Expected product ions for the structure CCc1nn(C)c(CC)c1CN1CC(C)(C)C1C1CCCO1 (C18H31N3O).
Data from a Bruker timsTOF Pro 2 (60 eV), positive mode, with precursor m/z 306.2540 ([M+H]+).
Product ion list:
70.0663 [0.04] C4H8N+
80.0505 [0.03] C5H6N+
82.0664 [0.05] C5H8N+
94.0665 [0.04] C6H8N+
95.0612 [0.03]
108.0817 [0.04] C7H10N+
109.0768 [0.05] C6H9N2+
121.0770 [0.30] C7H9N2+
123.0926 [0.63] C7H11N2+
135.0925 [0.34] C8H11N2+
136.1003 [0.41] C8H12N2+
151.1240 [1.00] C9H15N2+
